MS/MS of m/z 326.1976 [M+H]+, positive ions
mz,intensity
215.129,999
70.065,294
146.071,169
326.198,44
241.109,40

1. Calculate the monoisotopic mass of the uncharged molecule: 325.1903
2. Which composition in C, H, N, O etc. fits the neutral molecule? C18H23N5O
3. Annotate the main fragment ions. 241.109 C13H13N4O+, 215.129 C12H15N4+, 146.071 C8H8N3+, 70.065 C4H8N+
4. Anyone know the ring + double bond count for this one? 10
5. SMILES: N1(C(=O)NC2CCCC2)CCCC1c1nc(-c2ccccc2)n[nH]1
6. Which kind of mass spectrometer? Orbitrap ID-X
7. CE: NCE 20%
